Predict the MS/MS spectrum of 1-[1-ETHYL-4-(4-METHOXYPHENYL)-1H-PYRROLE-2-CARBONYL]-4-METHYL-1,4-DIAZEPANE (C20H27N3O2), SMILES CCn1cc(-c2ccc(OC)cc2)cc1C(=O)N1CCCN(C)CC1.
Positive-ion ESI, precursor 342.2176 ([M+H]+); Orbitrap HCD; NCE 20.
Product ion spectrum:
228.1021 = 1.00, 141.1021 = 0.71, 342.2180 = 0.32, 113.0707 = 0.12
